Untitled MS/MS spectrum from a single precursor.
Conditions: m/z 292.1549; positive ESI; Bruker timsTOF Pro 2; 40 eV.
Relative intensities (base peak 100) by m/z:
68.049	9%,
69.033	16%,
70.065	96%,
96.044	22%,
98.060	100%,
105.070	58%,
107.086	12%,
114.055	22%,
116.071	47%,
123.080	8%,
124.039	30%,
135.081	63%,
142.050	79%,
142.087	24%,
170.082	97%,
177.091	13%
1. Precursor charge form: [M+H]+
2. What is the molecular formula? C16H21NO4
3. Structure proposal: Cc1cccc(OCCC(=O)N2CCC(C(=O)O)C2)c1C
